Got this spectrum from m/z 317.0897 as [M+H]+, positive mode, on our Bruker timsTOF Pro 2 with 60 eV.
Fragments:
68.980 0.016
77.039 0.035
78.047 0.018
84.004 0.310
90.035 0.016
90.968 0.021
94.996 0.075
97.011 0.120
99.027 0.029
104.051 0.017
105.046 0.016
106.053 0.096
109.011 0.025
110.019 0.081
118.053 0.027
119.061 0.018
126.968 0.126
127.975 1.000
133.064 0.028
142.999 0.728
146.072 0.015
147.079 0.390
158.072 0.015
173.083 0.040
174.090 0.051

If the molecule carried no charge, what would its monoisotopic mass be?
316.0816
What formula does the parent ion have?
C15H17N4S2+
Which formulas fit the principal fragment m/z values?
174.090 C9H10N4+; 173.083 C9H9N4+; 142.999 C6H7S2+; 127.975 C5H4S2+; 126.968 C5H3S2+; 97.011 C5H5S+; 94.996 C5H3S+; 84.004 C4H4S+
Formula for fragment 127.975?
C5H4S2+
Neutral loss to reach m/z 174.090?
C6H7S2
Any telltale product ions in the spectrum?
77.039 = phenyl
State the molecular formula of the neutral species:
C15H16N4S2
Rings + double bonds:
10
Detected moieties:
aniline nitrogen; thioether; benzene ring; thiophene
Give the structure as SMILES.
CSc1ccc(CNc2cccc(-c3n[nH]c(C)n3)c2)s1
